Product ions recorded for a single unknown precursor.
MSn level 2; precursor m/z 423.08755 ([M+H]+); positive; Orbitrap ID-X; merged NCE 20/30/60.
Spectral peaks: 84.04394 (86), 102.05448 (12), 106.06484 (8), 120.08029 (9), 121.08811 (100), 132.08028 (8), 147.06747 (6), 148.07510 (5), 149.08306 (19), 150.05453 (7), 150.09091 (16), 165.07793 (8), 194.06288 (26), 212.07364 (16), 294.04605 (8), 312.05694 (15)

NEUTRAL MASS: 422.0818
PRECURSOR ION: C15H23N2O8S2+
FRAGMENTS: 212.07364 C10H14NO2S+; 194.06288 C10H12NOS+; 132.08028 C9H10N+; 102.05448 C4H8NO2+; 84.04394 C4H6NO+
FORMULA: C15H22N2O8S2
RDBE: 6
GROUPS: carboxylic acid; aniline nitrogen; sulfonamide; benzene ring
SMILES: Cc1ccc(S(=O)(=O)NC(CCC(=O)O)C(=O)O)c(C)c1N(C)S(C)(=O)=O
